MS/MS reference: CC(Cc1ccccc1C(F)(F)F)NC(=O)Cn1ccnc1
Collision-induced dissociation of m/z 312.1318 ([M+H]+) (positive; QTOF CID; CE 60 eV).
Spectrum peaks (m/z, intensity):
strong (>30%): 69.0446 [C3H5N2+] 109.0449 [C7H6F+] 147.0606 [C10H8F+] 159.0421 [C8H6F3+]
medium (5-30%): 81.0447 [C4H5N2+] 82.0522 [C4H6N2+] 127.0544 146.0528
